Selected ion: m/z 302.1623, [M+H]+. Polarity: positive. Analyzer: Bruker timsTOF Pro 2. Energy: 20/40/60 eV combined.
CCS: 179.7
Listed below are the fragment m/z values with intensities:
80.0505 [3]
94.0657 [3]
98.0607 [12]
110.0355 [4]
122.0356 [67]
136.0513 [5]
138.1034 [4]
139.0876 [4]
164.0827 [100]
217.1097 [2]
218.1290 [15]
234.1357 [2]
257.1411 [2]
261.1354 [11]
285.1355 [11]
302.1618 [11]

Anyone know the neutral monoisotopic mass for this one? 301.1539
Identify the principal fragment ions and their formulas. 285.1355 C15H17N4O2+, 164.0827 C8H10N3O+, 122.0356 C5H4N3O+
What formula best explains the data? C15H19N5O2
Molecular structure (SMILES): Cc1noc(C2CC2)c1NC(=O)Nc1cc(C2CC2C)n[nH]1
